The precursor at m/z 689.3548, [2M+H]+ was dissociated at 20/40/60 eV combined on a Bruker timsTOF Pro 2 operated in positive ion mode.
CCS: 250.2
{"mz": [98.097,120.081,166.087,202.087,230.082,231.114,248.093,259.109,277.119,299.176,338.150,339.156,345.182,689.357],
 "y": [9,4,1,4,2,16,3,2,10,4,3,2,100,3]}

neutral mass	344.1736
formula	C19H24N2O4
groups	carboxylic acid, amide, lactam, benzene ring
smiles	O=C(NC(Cc1ccccc1)C(=O)O)C1CC(=O)N(C2CCCC2)C1
name	(2R)-2-[(1-cyclopentyl-5-oxopyrrolidin-3-yl)formamido]-3-phenylpropanoic acid
